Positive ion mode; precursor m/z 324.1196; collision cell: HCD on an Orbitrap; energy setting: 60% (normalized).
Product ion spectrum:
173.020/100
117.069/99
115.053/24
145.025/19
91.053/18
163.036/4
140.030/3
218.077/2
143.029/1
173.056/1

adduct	[M+H]+
neutral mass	323.1133
candidate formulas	C12H17ClF3N5 (-0.4 ppm), C17H16F3NO2 (-3.1 ppm), C12H22NO7P (-3.3 ppm), C17H22ClNOS (+3.9 ppm), C10H21F3NO5P (+4.3 ppm); 27 CHNOPSFCl formulas within 5 ppm
formula	C17H16F3NO2
smiles	O=C(NCC(O)Cc1ccccc1)c1cccc(C(F)(F)F)c1
